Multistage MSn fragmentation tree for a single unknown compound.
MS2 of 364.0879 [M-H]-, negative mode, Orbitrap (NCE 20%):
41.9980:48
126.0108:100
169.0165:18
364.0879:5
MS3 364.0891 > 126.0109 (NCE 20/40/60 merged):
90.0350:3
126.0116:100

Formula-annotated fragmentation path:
C17H19ClN3O2S- -(C11H14N2O2S)-> C6H5ClN-
- Elemental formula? C17H20ClN3O2S
- Predicted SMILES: O=C(NCC(c1cccs1)N1CCOCC1)Nc1cccc(Cl)c1
